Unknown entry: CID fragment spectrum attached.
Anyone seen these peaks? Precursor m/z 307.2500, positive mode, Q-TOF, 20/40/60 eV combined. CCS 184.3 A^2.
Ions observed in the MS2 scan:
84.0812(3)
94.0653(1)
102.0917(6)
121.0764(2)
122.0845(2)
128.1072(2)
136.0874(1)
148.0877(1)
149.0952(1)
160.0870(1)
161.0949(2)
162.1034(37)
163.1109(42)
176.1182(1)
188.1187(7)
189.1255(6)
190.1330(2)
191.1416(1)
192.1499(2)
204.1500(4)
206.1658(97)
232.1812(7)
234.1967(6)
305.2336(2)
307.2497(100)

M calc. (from [M+H]+): 307.2500 - 1.0073 = 306.2427 Da
At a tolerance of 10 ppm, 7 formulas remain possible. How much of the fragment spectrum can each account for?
C17H30N4O +2.5 ppm, 97%
C15H35N2O2P -2.9 ppm, 73%
C16H35ClN2O -3.5 ppm, 69%
C10H27FN10 +7.5 ppm, 81%
best_formula=C17H30N4O ppm_error=+2.5 rdbe=5
Identify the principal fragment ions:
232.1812 C14H22N3+, loss of C3H9NO
206.1658 C12H20N3+, loss of C5H11NO
188.1187 C11H14N3+, loss of C6H17NO
162.1034 C9H12N3+, loss of C8H19NO
102.0917 C5H12NO+, loss of C12H19N3
Fragment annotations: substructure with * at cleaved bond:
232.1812 *CCN(CC*)c1nc(C)c(CC(C)C)c(C)n1
The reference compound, Cc1nc(N2CCN(CCCO)CC2)nc(C)c1CC(C)C, has the formula C17H30N4O.
